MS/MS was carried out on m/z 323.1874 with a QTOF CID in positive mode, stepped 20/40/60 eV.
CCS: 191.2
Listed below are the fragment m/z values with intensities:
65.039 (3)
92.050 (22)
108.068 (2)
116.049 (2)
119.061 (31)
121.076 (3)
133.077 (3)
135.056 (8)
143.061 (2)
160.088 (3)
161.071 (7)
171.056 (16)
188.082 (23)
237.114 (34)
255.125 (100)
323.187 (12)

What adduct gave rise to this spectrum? [M+H]+
Neutral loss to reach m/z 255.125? C5H8
So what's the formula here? C19H22N4O
Top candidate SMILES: O=C(Nc1cccc(NC2CCCC2)c1)c1ccnc(C2CC2)n1
Which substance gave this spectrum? N-[3-(cyclopentylamino)phenyl]-2-cyclopropylpyrimidine-4-carboxamide
